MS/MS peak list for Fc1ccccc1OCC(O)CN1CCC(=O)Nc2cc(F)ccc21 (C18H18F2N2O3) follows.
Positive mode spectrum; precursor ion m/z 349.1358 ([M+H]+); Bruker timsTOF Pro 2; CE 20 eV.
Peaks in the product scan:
# +++ (> 30 %)
307.1259 [C16H17F2N2O2+], 349.1363 [C18H19F2N2O3+]
# ++ (5–30 %)
178.0912, 193.0789, 195.0942, 289.1152 [C16H15F2N2O+], 331.1259 [C18H17F2N2O2+]
# + (≤ 5 %)
151.0657 [C8H8FN2+]
Ion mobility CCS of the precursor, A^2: 174.7
